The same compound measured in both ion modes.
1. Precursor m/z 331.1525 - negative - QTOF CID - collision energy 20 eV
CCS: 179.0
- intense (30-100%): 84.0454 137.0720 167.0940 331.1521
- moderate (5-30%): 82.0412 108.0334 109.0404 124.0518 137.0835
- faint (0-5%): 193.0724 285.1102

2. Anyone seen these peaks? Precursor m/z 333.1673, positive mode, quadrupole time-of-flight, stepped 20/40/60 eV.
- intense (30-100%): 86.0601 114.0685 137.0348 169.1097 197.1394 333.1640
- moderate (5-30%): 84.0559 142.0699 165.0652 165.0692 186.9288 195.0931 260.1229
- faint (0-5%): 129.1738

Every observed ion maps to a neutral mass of 332.1598 from 331.1525 as [M-H]-; 332.1600 from 333.1673 as [M+H]+.
FORMULA	C15H20N6O3
FRAGMENTS	from the [M-H]- precursor, 167.0940 C7H11N4O-, 137.0835 C6H9N4-, 137.0720 C7H9N2O-, 124.0518 C5H6N3O-, 84.0454 C4H6NO-
SMILES	N(C(=O)N1CCOC(c2nncn2C)C1)c1cccnc1OCC
